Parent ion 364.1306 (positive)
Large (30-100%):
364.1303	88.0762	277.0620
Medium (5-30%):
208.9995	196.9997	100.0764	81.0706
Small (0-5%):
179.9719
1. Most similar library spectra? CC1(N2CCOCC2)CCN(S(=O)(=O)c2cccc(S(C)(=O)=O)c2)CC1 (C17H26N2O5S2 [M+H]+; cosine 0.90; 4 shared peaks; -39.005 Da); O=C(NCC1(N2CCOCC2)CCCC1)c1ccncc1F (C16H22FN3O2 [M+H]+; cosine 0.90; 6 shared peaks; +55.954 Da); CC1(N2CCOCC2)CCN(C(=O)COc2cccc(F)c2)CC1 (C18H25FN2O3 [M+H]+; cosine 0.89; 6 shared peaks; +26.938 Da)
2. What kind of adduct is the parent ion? [M+H]+
3. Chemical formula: C15H20F3N3O2S
4. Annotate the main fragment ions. 277.0620 C11H12F3N2OS+; 208.9995 C6H4F3N2OS+; 196.9997 C5H4F3N2OS+; 100.0764 C5H10NO+; 88.0762 C4H10NO+; 81.0706 C6H9+
5. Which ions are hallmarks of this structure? 100.0764 = methylene-morpholinium
6. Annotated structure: CC1(N2CCOCC2)CCN(C(=O)c2ncsc2C(F)(F)F)CC1
7. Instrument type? Bruker timsTOF Pro 2
8. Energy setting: 20 eV
9. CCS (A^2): 171.7
